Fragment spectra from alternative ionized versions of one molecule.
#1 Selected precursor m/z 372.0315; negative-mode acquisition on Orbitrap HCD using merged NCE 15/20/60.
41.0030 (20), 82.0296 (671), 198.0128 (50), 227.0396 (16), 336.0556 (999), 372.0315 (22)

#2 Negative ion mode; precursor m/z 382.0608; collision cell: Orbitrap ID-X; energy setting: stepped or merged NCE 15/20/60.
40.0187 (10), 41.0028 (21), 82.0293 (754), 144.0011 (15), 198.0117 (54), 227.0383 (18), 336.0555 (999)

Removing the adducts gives 337.0621 from 372.0315 as [M+Cl]-; 337.0626 from 382.0608 as [M+HCOO]-.
What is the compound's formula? C15H13ClFN3O3. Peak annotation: from the [M+HCOO]- precursor, 336.0555 C15H12ClFN3O3-; 82.0293 C4H4NO-. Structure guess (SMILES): Cc1cc(C(=O)N2CC(C(=O)Nc3ccc(F)c(Cl)c3)C2)no1.
